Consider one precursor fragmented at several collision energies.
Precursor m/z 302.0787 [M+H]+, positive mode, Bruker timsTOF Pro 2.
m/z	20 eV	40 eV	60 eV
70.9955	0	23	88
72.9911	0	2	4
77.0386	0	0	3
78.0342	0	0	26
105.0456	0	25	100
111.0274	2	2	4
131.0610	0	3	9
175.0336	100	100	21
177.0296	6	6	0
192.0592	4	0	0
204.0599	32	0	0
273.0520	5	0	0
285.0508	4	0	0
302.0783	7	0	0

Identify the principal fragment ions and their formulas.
204.0599 C10H10N3S+, 175.0336 C9H7N2S+, 78.0342 C5H4N+
From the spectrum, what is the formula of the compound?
C15H15N3S2
Top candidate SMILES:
c1ccsc1CCNCc1csc(-c2ccccn2)n1
What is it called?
{[2-(pyridin-2-yl)-1,3-thiazol-4-yl]methyl}[2-(thiophen-2-yl)ethyl]amine
